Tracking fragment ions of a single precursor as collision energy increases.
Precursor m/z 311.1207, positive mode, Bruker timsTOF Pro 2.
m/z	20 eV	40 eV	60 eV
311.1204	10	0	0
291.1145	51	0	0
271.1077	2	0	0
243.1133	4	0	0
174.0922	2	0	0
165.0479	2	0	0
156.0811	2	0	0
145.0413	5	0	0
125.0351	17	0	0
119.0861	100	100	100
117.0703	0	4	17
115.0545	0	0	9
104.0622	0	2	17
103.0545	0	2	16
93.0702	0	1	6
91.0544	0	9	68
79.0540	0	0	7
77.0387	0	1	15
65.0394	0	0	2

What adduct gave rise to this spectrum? [M+H]+
So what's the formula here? C15H16F2N2O3
SMILES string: Cc1ccc(C)c(CC(=O)Nc2c(OC(F)F)noc2C)c1
Name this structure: N-[3-(difluoromethoxy)-5-methyl-1,2-oxazol-4-yl]-2-(2,5-dimethylphenyl)acetamide
